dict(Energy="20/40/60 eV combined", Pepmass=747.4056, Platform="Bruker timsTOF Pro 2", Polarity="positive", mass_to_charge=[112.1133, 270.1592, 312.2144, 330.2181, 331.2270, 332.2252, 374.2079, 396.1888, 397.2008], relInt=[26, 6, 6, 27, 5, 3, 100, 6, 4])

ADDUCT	[2M+H]+
FORMULA	C20H27N3O4
SMILES	O=C(CN1CCCCCC1)Nc1cccc(NC(=O)C2(C(=O)O)CCC2)c1
